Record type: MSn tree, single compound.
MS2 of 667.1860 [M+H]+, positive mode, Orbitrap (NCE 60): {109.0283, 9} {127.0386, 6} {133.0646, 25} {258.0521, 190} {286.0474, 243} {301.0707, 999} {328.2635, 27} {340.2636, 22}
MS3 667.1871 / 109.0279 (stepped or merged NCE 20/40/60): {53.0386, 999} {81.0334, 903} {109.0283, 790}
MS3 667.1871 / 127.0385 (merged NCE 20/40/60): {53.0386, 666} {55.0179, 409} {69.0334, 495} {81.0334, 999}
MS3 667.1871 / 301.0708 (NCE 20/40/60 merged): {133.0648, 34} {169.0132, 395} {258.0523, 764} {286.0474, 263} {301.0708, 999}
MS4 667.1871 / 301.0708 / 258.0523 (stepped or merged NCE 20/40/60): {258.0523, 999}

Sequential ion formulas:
C30H35O17+, minus C24H30O15 gives C6H5O2+
C30H35O17+, minus C24H28O14 gives C6H7O3+
C30H35O17+, minus C14H22O11 gives C16H13O6+, minus C2H3O gives C14H10O5+
Question: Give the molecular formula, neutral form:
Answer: C30H34O17
Question: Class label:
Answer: Flavonoid glycosides
Question: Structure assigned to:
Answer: 7-[2-O-(6-O-Acetyl-beta-D-allopyranosyl)-beta-D-glucopyranosyloxy]-5,8-dihydroxy-4'-methoxyflavone
Question: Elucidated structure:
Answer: COc1ccc(-c2cc(=O)c3c(O)cc(OC4OC(CO)C(O)C(O)C4OC4OC(COC(C)=O)C(O)C(O)C4O)c(O)c3o2)cc1
